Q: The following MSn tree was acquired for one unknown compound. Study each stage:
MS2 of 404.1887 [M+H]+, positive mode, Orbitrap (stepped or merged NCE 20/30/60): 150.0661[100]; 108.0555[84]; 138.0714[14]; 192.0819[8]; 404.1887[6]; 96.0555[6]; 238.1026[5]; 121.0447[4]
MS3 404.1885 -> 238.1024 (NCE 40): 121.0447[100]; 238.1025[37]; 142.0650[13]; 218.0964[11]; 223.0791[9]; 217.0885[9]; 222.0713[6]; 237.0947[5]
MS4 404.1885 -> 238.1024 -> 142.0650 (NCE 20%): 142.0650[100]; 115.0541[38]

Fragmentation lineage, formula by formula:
C23H23FN5O+ -(C7H10N4O)-> C16H13FN+ -(C6H5F)-> C10H8N+
Question: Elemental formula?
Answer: C23H22FN5O
Question: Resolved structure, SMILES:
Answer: O=C(CCNc1ncccn1)NCC(c1ccc(F)cc1)c1c[nH]c2ccccc12
